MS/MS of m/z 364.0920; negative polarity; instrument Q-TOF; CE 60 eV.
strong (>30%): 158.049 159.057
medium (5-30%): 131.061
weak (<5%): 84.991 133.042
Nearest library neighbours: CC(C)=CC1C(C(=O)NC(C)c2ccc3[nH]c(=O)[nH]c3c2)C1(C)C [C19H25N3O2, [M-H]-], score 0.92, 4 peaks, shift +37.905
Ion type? [M-H]-
Proposed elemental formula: C17H14F3N3O3
Does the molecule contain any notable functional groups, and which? amide; benzene ring; imidazole; trifluoromethyl
Can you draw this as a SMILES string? CC(NC(=O)c1ccc(OC(F)(F)F)cc1)c1ccc2[nH]c(=O)[nH]c2c1
